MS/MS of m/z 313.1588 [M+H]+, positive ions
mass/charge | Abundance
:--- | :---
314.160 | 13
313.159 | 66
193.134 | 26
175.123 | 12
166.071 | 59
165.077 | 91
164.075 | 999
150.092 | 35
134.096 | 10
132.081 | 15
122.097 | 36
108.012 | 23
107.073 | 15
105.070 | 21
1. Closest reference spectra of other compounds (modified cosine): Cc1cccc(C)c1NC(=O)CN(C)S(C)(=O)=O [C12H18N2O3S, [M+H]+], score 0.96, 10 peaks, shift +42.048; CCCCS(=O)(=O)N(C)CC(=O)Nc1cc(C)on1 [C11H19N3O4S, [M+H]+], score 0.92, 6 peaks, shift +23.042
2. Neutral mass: 312.1508
3. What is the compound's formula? C15H24N2O3S
4. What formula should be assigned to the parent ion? C15H25N2O3S+
5. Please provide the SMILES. CCCCS(=O)(=O)N(C)CC(=O)Nc1c(C)cccc1C
6. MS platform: Bruker timsTOF Pro 2
7. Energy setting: 20/40/60 eV combined
8. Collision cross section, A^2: 173.1
